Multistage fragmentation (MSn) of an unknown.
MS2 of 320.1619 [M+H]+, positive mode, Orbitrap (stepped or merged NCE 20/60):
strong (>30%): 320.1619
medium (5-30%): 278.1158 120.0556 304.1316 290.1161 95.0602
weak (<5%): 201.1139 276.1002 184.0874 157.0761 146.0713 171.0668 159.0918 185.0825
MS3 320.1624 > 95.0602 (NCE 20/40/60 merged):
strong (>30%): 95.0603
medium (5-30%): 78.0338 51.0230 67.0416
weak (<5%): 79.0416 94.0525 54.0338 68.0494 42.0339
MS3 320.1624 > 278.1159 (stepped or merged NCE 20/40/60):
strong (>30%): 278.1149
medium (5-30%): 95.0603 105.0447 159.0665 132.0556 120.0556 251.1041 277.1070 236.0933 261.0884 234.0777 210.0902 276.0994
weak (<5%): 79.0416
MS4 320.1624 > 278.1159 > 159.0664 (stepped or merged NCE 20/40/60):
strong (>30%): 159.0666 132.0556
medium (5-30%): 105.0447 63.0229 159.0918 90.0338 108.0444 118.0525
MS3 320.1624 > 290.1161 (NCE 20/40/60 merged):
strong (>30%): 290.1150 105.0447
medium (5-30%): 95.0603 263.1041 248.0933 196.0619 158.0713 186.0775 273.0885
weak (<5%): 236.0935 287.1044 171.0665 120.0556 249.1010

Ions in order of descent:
C17H18N7+ -(C12H11N5)-> C5H7N2+
C17H18N7+ -(C3H6)-> C14H12N7+
C17H18N7+ -(C2H6)-> C15H12N7+
FORMULA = C17H17N7
CLASS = Pyrimidines and pyrimidine derivatives
SMILES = Nc1ncc(-c2ccnc(Nc3ccncc3)n2)c(CC2CC2)n1
NAME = Pik-iii
